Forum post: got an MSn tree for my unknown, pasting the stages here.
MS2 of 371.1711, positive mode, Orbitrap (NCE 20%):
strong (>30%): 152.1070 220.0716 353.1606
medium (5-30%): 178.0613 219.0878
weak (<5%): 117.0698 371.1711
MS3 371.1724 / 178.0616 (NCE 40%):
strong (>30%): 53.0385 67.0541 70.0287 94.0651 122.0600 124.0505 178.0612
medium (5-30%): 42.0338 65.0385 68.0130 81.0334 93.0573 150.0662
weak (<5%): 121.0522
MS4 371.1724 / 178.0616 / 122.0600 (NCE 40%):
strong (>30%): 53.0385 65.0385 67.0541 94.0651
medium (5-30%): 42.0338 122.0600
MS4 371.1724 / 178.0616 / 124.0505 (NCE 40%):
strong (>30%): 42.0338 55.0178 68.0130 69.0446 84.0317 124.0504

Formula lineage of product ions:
C19H23N4O4+, minus C11H15NO2 gives C8H8N3O2+, minus CN2O gives C7H8NO+
C19H23N4O4+, minus C11H15NO2 gives C8H8N3O2+, minus C3H2O gives C5H6N3O+
Which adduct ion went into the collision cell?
[M+H]+
Deduce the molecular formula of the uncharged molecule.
C19H22N4O4
Resolved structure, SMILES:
Cc1[nH]c2cc(=O)[nH]n2c(=O)c1CCC(=O)NC(CO)Cc1ccccc1
